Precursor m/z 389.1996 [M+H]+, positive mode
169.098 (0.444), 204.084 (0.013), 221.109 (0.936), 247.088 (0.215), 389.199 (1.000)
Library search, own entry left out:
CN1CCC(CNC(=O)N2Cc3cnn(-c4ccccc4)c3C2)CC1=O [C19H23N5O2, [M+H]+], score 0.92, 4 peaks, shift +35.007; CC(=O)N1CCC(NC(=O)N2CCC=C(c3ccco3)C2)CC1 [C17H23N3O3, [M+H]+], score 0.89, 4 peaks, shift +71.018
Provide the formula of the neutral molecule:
C20H25FN4O3
Assign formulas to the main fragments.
247.088 C13H12FN2O2+; 221.109 C12H14FN2O+
Connectivity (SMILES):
CN1CCC(CNC(=O)N2CCC(c3noc4cc(F)ccc34)CC2)CC1=O
Instrument:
Bruker timsTOF Pro 2
Collision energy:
20 eV
